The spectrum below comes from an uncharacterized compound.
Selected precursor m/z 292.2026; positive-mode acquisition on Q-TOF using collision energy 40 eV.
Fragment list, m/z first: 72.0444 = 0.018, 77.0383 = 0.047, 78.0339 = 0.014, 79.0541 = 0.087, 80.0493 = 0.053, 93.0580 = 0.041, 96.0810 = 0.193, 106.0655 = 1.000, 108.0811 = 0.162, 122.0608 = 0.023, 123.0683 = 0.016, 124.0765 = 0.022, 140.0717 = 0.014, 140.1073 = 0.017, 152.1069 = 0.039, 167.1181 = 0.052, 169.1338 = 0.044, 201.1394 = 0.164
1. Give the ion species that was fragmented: [M+H]+
2. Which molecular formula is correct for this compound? C16H25N3O2
3. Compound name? 2-{3-hydroxy-1-[(2-methylpyridin-3-yl)methyl]piperidin-3-yl}-N,N-dimethylacetamide
4. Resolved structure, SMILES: Cc1ncccc1CN1CCCC(O)(CC(=O)N(C)C)C1
